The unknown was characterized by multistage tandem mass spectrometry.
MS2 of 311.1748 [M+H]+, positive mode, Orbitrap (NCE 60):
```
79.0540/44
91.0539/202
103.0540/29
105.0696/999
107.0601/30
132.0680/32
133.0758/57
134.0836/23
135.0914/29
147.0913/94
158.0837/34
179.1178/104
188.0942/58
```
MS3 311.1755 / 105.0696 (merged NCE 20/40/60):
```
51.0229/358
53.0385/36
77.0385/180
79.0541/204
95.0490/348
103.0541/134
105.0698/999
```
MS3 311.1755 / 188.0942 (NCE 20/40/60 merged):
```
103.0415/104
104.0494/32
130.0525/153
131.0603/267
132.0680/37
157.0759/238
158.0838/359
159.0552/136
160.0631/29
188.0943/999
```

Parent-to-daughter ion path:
C19H23N2O2+, minus C11H14N2O2 gives C8H9+
C19H23N2O2+, minus C8H11O gives C11H12N2O+
Deduce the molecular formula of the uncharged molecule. C19H22N2O2. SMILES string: O=C(CCc1ccccc1)Nc1ccccc1N1CCOCC1.
